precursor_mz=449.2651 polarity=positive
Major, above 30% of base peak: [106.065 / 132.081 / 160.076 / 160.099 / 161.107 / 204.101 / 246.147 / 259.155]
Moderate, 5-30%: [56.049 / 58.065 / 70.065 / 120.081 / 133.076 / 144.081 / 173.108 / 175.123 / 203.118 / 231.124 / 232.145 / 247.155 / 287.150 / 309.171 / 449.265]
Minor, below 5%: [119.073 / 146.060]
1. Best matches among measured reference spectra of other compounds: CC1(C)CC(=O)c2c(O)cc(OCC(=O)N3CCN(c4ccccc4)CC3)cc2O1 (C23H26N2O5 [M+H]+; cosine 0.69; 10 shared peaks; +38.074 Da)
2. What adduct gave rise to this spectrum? [M+H]+
3. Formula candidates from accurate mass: C24H42ClFO2S (0.0 ppm), C25H32N6O2 (-1.9 ppm), C20H40F3O5P (+2.9 ppm), C25H34F6 (+3.0 ppm), C19H36F4N2O5 (+4.0 ppm); 55 CHNOPSFCl formulas within 5 ppm
4. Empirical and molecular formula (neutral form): C25H32N6O2
5. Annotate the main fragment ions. 259.155 C14H19N4O+; 161.107 C10H13N2+; 132.081 C9H10N+
6. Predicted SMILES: Cc1cc(C)nc(-n2nc(C(C)(C)C)cc2OCC(=O)N2CCN(c3ccccc3)CC2)n1
7. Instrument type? Orbitrap ID-X
8. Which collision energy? NCE 45%
